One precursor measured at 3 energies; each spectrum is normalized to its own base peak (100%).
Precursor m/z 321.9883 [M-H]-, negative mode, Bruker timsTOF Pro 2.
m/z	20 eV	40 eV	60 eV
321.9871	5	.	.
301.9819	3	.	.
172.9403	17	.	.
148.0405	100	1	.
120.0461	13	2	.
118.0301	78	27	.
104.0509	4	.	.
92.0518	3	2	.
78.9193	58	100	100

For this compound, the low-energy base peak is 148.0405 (C8H6NO2-) and the high-energy base peak is 78.9193 (Br-).
{"fragments": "172.9403 C6H3BrF-; 148.0405 C8H6NO2-; 118.0301 C7H4NO-; 78.9193 Br-", "formula": "C14H11BrFNO2", "smiles": "O=C(Nc1cccc(CO)c1)c1c(F)cccc1Br"}
